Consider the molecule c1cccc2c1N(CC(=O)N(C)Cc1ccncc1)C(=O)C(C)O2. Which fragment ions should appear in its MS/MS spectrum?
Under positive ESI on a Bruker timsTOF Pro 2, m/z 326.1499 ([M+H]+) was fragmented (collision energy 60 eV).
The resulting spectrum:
* 77.039 -> 6 [C6H5+]
* 80.049 -> 23 [C5H6N+]
* 93.033 -> 4 [C6H5O+]
* 93.057 -> 5 [C6H7N+]
* 103.054 -> 7 [C8H7+]
* 107.061 -> 100 [C6H7N2+]
* 120.045 -> 58 [C7H6NO+]
* 121.077 -> 4 [C7H9N2+]
* 122.084 -> 9 [C7H10N2+]
* 131.050 -> 4 [C9H7O+]
* 133.053 -> 5 [C8H7NO+]
* 148.076 -> 16 [C9H10NO+]
Collision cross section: 177.4
